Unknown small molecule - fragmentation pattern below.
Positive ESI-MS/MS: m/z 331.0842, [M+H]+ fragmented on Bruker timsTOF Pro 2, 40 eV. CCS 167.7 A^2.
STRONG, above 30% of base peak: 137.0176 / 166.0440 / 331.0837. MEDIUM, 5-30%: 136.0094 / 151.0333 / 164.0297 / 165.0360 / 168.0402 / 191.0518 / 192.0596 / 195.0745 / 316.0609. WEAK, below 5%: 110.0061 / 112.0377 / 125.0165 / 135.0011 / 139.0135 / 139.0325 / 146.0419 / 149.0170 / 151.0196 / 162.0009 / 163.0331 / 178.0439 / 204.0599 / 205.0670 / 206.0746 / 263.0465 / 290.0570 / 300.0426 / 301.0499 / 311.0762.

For [M+H]+ the neutral molecule weighs 331.0842 - 1.0073 = 330.0769.
82 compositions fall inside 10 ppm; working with C13H13F3N4OS (+2.1 ppm; RDBE 8).
Top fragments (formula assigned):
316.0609 C12H11F3N4OS+, loss of a methyl radical (CH3)
195.0745 C7H10F3N2O+, loss of C6H4N2S
136.0094 C6H4N2S+, loss of C7H10F3N2O
112.0377 C3H5F3N+, loss of C10H9N3OS
Proposed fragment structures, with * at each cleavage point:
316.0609 *N(c1ncnc2ccsc12)C1CCN(CC(F)(F)F)C1=O
195.0745 *N(C)C1CCN(CC(F)(F)F)C1=O
136.0094 *c1ncnc2ccsc12
112.0377 *CN(*)CC(F)(F)F
Record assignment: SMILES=C(F)(F)(F)CN1CCC(N(C)c2ncnc3ccsc23)C1=O; formula=C13H13F3N4OS
